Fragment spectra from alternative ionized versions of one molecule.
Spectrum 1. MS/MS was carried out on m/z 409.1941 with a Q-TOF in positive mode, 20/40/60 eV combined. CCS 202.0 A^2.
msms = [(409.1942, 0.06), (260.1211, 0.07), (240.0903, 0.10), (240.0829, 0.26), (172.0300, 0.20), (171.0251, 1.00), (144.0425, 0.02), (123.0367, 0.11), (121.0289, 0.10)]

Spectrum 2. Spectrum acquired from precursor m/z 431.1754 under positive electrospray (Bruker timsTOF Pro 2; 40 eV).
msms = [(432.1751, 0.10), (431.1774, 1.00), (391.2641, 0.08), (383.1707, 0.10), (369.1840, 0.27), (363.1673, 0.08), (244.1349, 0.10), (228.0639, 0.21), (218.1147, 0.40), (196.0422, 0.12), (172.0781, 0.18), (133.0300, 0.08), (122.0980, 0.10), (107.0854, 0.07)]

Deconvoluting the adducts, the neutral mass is 408.1868 from 409.1941 as [M+H]+, 408.1862 from 431.1754 as [M+Na]+.
Question: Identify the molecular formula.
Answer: C21H26F2N2O4
Question: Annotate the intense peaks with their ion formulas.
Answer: from the [M+Na]+ precursor, 383.1707 C20H25FN2NaO3+, 369.1840 C21H25N2O4+, 363.1673 C20H24N2NaO3+, 218.1147 C11H17NNaO2+, 107.0854 C8H11+
Question: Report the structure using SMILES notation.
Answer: C1(C2CN(C(=O)C3CCCN3C(=O)c3ccccc3OC(F)F)C2)CCOCC1
